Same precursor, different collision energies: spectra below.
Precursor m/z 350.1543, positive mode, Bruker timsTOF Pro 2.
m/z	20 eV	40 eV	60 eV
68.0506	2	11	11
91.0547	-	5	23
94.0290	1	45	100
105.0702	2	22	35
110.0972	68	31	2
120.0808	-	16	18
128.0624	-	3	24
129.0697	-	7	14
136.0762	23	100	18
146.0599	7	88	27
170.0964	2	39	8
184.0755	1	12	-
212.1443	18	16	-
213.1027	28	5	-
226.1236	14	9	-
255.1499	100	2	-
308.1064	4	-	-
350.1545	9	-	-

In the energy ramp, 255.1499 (C16H19N2O+) starts as the base peak and 94.0290 (C5H4NO+) ends as it.
Q: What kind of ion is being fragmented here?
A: [M+H]+
Q: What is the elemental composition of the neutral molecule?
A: C17H23N3O3S
Q: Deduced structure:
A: c1ccc(CNC(=O)c2cccn2C(C)C)cc1CS(=O)(=O)NC
